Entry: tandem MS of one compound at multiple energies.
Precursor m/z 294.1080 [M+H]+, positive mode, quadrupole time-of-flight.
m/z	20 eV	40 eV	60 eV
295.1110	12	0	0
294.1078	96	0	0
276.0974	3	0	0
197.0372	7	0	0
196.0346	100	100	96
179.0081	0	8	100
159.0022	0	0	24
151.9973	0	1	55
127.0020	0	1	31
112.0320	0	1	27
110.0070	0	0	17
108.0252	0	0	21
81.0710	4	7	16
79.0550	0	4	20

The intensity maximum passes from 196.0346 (C8H7FN3S+) at low energy to 179.0081 (C8H4FN2S+) at high energy.
Formula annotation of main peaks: 196.0346 C8H7FN3S+; 179.0081 C8H4FN2S+; 112.0320 C4H3FN3+; 81.0710 C6H9+
Give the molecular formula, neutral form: C14H16FN3OS
Deduced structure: OCC1CCC(Nc2ncc(F)c(-c3ccsc3)n2)C1
